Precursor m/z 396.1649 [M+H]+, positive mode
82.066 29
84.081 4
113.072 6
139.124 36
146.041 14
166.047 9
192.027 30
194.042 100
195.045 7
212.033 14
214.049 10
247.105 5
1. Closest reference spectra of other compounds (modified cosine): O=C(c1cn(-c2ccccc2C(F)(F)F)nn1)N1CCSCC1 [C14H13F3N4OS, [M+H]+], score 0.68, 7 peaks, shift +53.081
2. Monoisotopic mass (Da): 395.1569
3. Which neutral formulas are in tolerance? C18H20F3N5O2 (+1.8 ppm), C10H25ClF3N9S (-4.6 ppm), C14H27Cl2N7O2 (-6.8 ppm), C18H26ClN5OS (+7.5 ppm), C10H28ClFN7O4P (-9.3 ppm); 103 CHNOPSFCl formulas within 10 ppm
4. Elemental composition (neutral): C18H20F3N5O2
5. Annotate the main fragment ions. 139.124 C8H15N2+; 84.081 C5H10N+; 82.066 C5H8N+
6. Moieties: amide, benzene ring, piperidine, trifluoromethyl
7. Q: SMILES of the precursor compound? CC(=O)N(C)C1CCN(C(=O)c2cn(-c3ccccc3C(F)(F)F)nn2)CC1
8. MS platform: Bruker timsTOF Pro 2
9. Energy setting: 40 eV
10. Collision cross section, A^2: 186.5
